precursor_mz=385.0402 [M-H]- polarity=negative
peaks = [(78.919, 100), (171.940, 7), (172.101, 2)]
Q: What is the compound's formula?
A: C15H19BrN2O5
Q: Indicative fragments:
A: 78.919 = bromide
Q: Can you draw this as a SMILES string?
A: C(=O)(O)CCN(CC1CCCO1)C(=O)Cn1cc(Br)ccc1=O
Q: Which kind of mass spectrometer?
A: Bruker timsTOF Pro 2
Q: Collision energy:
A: 60 eV
Q: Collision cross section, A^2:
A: 191.8
